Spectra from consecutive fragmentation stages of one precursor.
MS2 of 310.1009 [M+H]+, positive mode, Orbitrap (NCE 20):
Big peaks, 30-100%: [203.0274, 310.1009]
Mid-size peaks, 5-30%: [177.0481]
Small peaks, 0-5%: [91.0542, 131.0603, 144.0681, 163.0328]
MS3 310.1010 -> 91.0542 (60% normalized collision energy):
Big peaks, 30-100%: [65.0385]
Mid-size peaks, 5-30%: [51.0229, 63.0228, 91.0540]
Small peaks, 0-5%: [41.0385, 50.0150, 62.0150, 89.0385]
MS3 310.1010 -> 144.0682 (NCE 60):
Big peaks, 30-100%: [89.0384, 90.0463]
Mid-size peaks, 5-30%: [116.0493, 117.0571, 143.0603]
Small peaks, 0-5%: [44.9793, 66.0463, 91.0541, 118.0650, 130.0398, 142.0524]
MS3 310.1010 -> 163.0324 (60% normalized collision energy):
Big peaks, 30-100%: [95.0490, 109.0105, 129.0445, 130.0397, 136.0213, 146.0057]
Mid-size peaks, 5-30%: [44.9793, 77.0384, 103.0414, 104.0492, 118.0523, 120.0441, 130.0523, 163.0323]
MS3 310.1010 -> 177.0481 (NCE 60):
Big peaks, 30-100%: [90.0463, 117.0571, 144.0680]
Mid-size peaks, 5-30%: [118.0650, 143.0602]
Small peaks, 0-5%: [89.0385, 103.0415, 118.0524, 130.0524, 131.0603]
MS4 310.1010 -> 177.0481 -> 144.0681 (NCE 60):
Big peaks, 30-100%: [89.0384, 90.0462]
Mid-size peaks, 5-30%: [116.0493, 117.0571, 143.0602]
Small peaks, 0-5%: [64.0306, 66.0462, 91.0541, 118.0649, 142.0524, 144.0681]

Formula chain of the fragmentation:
C17H16N3OS+ -(C10H9N3OS)-> C7H7+
C17H16N3OS+ -(C9H9NO)-> C8H7N2S+
C17H16N3OS+ -(C8H7NO)-> C9H9N2S+ -(HS)-> C9H8N2+
Q: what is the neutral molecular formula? C17H15N3OS
Molecular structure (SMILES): c1cccc(CNC(=O)CSc2ncnc3ccccc23)c1
